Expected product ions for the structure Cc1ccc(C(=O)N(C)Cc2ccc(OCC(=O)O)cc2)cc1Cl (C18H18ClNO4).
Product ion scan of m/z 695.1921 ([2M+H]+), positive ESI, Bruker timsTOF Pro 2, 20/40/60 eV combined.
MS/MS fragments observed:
165.0553(100) [C9H9O3+] 348.1007(54) [C18H19ClNO4+] 153.0110(8) [C8H6ClO+] 107.0500(8) [C7H7O+] 196.0530(2) [C10H11ClNO+]
CCS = 243.2
